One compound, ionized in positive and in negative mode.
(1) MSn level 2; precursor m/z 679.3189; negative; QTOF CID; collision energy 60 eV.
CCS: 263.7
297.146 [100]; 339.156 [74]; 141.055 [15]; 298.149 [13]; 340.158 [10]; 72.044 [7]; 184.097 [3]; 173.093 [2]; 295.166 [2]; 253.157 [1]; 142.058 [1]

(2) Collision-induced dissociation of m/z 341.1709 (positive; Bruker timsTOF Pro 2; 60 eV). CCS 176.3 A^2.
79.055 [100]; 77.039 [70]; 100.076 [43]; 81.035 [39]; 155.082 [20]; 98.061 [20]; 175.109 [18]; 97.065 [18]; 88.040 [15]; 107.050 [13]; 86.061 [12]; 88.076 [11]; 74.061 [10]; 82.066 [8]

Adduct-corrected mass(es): 340.1631 from 679.3189 as [2M-H]-, 340.1636 from 341.1709 as [M+H]+.
Neutral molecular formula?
C16H24N2O6
Assign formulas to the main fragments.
from the [2M-H]- precursor, 339.156 C16H23N2O6-, 297.146 C14H21N2O5-, 141.055 C7H9O3-, 72.044 C3H6NO-
Propose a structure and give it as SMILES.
O=C(O)CN(CC1CN(C(=O)C2CC3CCC2O3)CCO1)C(C)=O
